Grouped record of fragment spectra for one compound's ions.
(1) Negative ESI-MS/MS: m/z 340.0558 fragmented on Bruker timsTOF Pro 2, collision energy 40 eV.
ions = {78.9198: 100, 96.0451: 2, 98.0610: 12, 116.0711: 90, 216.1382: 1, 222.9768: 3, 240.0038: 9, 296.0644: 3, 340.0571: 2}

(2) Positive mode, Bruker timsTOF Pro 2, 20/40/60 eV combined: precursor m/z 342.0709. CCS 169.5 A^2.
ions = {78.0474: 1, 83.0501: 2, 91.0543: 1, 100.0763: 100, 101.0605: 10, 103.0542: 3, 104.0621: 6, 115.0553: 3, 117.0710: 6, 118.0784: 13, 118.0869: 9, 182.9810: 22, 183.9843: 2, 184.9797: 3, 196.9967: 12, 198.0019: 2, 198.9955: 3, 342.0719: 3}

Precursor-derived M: 341.0631 from 340.0558 as [M-H]-, 341.0636 from 342.0709 as [M+H]+.
Q: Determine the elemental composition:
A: C15H20BrNO3
Q: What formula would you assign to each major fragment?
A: from the [M-H]- precursor, 296.0644 C14H19BrNO-, 240.0038 C10H11BrNO-, 116.0711 C5H10NO2-, 98.0610 C5H8NO-, 78.9198 Br-
Q: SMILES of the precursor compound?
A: Cc1cc(CCC(=O)NC(C)CCC(=O)O)ccc1Br
